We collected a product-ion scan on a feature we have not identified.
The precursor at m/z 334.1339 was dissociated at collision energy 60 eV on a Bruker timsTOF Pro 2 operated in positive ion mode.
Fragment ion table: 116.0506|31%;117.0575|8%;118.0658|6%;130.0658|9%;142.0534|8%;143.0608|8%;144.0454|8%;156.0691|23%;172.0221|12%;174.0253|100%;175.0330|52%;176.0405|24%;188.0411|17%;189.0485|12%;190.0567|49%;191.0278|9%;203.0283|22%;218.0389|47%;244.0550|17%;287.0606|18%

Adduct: [M+H]+
Neutral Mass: 333.1259
Formula: C15H19N5O2S
Rdbe: 9
Groups: amide; urea; thioether; benzene ring; imidazole
Smiles: CNC(=O)NCCNC(=O)c1cccc(-n2ccnc2SC)c1
